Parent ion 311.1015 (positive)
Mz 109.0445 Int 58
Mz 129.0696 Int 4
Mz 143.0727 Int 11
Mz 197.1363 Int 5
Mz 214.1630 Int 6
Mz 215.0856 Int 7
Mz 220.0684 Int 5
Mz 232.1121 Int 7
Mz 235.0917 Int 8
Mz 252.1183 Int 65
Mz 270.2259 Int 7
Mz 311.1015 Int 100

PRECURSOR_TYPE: [M+H]+. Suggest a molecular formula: C18H15FN2S. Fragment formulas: 252.1183 C17H15FN+; 143.0727 C10H9N+; 109.0445 C7H6F+. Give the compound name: 4-(4-fluorophenyl)-3,4,5,6-tetrahydrobenzo[h]quinazoline-2(1H)-thione. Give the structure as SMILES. c1(C2NC(=S)NC3=C2CCc2ccccc23)ccc(F)cc1. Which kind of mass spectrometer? Orbitrap ID-X. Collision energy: NCE 20/45/60 merged.
